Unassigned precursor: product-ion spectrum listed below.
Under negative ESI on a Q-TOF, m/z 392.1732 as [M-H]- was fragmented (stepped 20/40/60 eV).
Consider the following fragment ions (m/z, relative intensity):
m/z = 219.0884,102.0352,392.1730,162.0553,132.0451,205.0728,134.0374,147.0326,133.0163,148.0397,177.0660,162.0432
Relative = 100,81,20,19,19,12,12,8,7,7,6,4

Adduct [M-H]- -> M = 392.1732 + 1.0073 = 393.1805 Da
Formula: C21H23N5O3, +1.0 ppm, RDBE 13 (one of 81 candidates at 10 ppm).
Can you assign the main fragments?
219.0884 C10H11N4O2-, loss of C11H11NO
205.0728 C9H9N4O2-, loss of C12H13NO
147.0326 C6H3N4O-, loss of C15H19NO2
133.0163 C5HN4O-, loss of C16H21NO2
132.0451 C8H6NO-, loss of C13H16N4O2
102.0352 C7H4N-, loss of C14H18N4O3
Matched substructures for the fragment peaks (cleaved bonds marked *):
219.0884 *Cn1nnc(-c2ccc(OC)c(OC)c2)n1
205.0728 *n1nnc(-c2ccc(OC)c(OC)c2)n1
Taken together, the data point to COc1ccc(-c2nnn(CC(=O)NC3CCCc4ccccc43)n2)cc1OC (C21H23N5O3).
